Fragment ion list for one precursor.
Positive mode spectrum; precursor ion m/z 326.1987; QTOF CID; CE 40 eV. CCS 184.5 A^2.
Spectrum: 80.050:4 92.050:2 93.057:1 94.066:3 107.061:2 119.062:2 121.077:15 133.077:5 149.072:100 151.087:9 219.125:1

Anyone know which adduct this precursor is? [M+H-NH3]+
Top-ranked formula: C18H26N6O
Predicted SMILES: CN(CC1CCCN(C)C1c1ccnn1C)c1ccnc(C(N)=O)c1
